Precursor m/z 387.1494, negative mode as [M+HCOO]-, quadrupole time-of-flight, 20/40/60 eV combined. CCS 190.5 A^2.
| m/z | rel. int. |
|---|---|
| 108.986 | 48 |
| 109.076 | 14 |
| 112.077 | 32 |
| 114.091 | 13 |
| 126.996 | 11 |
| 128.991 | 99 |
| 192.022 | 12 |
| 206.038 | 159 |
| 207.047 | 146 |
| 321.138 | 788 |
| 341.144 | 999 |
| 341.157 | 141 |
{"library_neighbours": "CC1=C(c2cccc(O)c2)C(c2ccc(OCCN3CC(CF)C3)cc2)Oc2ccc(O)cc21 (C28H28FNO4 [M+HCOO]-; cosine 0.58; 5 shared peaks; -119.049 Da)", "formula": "C17H24ClFN2O2", "smiles": "CC(C)C(NC(=O)N1CCCC(CO)C1)c1ccc(Cl)cc1F"}
